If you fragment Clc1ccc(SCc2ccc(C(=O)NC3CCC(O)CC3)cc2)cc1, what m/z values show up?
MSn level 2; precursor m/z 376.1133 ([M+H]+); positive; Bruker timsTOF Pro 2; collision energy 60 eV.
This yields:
- +++ (> 30 %): 90.0464 [C7H6+],118.0415,135.0683 [C8H9NO+]
- ++ (5–30 %): 79.0541 [C6H7+],81.0698 [C6H9+],89.0384 [C7H5+],91.0538 [C7H7+],92.0619 [C7H8+],106.0653 [C7H8N+]
- + (≤ 5 %): 77.0383 [C6H5+],134.0605 [C8H8NO+]
Ion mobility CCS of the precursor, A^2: 196.0
